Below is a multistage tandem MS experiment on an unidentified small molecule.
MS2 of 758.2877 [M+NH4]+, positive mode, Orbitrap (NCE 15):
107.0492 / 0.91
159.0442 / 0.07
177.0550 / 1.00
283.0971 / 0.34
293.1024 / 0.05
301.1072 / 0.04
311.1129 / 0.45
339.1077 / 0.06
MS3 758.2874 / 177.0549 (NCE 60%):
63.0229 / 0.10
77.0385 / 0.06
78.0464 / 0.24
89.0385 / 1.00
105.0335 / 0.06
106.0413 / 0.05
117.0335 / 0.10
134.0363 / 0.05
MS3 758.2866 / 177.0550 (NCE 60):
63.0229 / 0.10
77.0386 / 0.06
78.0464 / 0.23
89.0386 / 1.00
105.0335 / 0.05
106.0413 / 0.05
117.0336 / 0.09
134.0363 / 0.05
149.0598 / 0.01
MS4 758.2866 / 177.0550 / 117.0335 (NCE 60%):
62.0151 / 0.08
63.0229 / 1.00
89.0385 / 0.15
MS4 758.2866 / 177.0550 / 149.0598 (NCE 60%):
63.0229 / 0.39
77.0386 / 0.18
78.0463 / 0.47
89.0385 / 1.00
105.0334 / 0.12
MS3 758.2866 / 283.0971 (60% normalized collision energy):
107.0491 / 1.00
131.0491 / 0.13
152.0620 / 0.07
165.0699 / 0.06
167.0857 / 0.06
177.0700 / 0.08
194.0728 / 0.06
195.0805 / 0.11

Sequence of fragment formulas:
C34H48NO18+, minus C24H39NO15 gives C10H9O3+, minus C2H4O2 gives C8H5O+
C34H48NO18+, minus C24H39NO15 gives C10H9O3+, minus CO gives C9H9O2+
Empirical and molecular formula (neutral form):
C34H44O18
Please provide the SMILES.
OC1C(O)C(CO)OC(Oc2ccc(COC(=O)C(OC3OC(CO)C(O)C(O)C3O)C(C)(C)OC(=O)C=Cc3ccc(O)c(OC)c3)cc2)C1O
